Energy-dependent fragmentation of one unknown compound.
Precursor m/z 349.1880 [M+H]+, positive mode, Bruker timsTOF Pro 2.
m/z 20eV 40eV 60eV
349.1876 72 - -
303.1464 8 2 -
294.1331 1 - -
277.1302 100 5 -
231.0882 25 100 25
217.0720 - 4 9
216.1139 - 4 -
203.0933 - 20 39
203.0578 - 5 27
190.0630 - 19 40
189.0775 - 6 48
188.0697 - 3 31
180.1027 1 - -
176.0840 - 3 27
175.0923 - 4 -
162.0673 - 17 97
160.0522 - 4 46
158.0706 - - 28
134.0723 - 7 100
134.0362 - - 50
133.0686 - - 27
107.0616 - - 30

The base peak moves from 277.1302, C13H17N4O3+, at the lowest energy to 134.0723, C7H8N3+, at the highest.
{"fragments": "277.1302 C13H17N4O3+, 231.0882 C11H11N4O2+, 203.0933 C10H11N4O+, 203.0578 C9H7N4O2+, 190.0630 C9H8N3O2+, 189.0775 C9H9N4O+, 176.0840 C9H10N3O+, 162.0673 C8H8N3O+", "formula": "C17H24N4O4", "name": "ethyl 5-[(3,3-dimethylmorpholin-4-yl)methyl]-2-methyl-7-oxo-4H,7H-pyrazolo[1,5-a]pyrimidine-3-carboxylate", "smiles": "CCOC(=O)c1c(C)nn2c(=O)cc(CN3CCOCC3(C)C)[nH]c12"}
